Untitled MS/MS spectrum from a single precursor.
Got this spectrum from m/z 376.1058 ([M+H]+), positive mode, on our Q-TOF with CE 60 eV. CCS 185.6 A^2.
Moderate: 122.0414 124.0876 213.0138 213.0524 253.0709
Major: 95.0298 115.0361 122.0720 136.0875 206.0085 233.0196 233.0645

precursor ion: C14H17F3N5O2S+
fragments: 233.0196 C8H7F2N2O2S+; 206.0085 C7H6F2NO2S+
formula: C14H16F3N5O2S
rdbe: 8
groups: aniline nitrogen, sulfonamide, benzene ring, trifluoromethyl
smiles: Cc1nnc(CNc2ccc(S(N)(=O)=O)cc2C(F)(F)F)n1C1CC1
